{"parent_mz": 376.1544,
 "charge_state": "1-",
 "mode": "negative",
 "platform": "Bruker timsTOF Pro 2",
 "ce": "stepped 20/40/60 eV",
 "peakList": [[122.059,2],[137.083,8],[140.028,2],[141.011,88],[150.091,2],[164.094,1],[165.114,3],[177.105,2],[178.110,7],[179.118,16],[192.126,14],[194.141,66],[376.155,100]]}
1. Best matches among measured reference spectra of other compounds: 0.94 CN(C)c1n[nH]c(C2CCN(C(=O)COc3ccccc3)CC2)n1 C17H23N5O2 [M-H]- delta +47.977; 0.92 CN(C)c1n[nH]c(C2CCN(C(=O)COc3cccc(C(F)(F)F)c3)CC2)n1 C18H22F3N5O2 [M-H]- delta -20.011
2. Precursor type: [M-H]-
3. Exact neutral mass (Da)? 377.1619
4. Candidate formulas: C18H24ClN5O2 (-0.5 ppm), C15H30ClF2NO3S (+3.7 ppm), C18H26F3NO2S (-5.2 ppm), C12H29Cl2N5O4 (+5.3 ppm), C15H27ClF3NO4 (+9.6 ppm); 84 CHNOPSFCl formulas within 10 ppm
5. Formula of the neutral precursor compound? C18H24ClN5O2
6. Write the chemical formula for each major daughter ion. 194.141 C9H16N5-, 192.126 C9H14N5-, 178.110 C8H12N5-, 141.011 C7H6ClO-, 137.083 C6H9N4-
7. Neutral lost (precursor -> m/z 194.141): C9H7ClO2
8. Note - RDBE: 9
9. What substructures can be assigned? amide; benzene ring; piperidine; aryl chloride
10. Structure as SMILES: Cc1cc(Cl)ccc1OCC(=O)N1CCC(c2nc(N(C)C)n[nH]2)CC1
11. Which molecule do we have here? 2-(4-chloro-2-methylphenoxy)-1-{4-[3-(dimethylamino)-1H-1,2,4-triazol-5-yl]piperidin-1-yl}ethan-1-one
